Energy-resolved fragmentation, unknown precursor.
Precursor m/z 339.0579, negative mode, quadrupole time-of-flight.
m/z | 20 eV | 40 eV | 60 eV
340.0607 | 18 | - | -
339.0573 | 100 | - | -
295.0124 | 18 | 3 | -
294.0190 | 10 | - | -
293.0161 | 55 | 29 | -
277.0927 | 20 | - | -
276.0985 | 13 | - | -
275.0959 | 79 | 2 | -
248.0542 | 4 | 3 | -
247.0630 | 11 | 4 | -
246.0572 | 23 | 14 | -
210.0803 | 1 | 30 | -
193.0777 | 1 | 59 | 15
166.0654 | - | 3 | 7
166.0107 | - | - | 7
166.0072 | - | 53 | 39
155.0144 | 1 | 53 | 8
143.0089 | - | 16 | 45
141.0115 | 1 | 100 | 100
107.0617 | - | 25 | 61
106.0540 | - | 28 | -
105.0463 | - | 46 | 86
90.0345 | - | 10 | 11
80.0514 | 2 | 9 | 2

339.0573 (C15H16ClN2O3S-) rules the low-energy spectrum, and 141.0115 (C7H6ClO-) rules the high-energy one.
adduct	[M-H]-
fragments	293.0161 C13H10ClN2O2S-; 246.0572 C13H12NO2S-; 141.0115 C7H6ClO-; 107.0617 C6H7N2-; 106.0540 C6H6N2-; 105.0463 C6H5N2-; 90.0345 C6H4N-
formula	C15H17ClN2O3S
smiles	CCOc1cc(C)c(Cl)cc1S(=O)(=O)Nc1ncccc1C
